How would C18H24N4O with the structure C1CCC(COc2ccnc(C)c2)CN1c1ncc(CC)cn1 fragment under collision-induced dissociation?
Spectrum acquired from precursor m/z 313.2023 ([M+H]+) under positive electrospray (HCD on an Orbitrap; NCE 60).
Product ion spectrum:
DOMINANT [> 30 %]: m/z 150.1023 [C8H12N3+]
INTERMEDIATE [5–30 %]: m/z 136.0867 [C7H10N3+] 204.1494 [C12H18N3+]
MINOR [≤ 5 %]: m/z 81.0697 [C6H9+] 124.0866 [C6H10N3+] 162.1021 [C9H12N3+] 176.1180 [C10H14N3+]
